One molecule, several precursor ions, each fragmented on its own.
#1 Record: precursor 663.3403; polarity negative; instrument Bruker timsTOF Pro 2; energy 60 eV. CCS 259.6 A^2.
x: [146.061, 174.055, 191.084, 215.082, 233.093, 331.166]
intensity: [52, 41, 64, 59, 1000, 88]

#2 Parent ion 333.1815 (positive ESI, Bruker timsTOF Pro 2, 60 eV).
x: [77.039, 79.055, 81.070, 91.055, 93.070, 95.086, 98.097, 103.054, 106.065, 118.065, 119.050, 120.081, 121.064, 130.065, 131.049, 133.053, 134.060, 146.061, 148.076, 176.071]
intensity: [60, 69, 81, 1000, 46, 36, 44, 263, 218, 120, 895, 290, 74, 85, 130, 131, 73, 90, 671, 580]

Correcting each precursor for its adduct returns 332.1738 from 663.3403 as [2M-H]-, 332.1742 from 333.1815 as [M+H]+.
formula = C18H24N2O4
fragments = from the [M+H]+ precursor, 176.071 C10H10NO2+; 148.076 C9H10NO+; 120.081 C8H10N+; 119.050 C8H7O+; 91.055 C7H7+
smiles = CC(NC(=O)CC1(O)CCCCC1)c1ccc2c(c1)NC(=O)CO2
